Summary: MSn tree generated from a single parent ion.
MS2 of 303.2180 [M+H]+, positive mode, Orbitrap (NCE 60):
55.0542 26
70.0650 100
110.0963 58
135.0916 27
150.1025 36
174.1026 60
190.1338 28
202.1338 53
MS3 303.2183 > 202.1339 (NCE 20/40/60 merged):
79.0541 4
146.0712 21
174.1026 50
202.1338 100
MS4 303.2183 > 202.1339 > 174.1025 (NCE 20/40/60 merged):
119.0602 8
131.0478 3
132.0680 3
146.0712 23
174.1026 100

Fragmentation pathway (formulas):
C17H27N4O+ -(C5H11NO)-> C12H16N3+ -(C2H4)-> C10H12N3+
formula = C17H26N4O
smiles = c1nc2c(c(NC3CCN(C4CCOCC4)C3)n1)CCCC2
name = N-[1-(oxan-4-yl)pyrrolidin-3-yl]-5,6,7,8-tetrahydroquinazolin-4-amine
